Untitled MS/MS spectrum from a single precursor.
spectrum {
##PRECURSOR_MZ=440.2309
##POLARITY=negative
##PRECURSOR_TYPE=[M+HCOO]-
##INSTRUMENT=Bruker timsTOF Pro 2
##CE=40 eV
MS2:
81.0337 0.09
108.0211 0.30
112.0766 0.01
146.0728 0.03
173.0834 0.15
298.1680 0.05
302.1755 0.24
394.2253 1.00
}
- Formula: C22H29N5O2
- Does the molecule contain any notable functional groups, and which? amide, pyridine, pyrazole
- What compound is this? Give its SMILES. O=C(Nc1cnn(Cc2ccccn2)c1)C1CCC(NC(=O)C2CCCC2)CC1
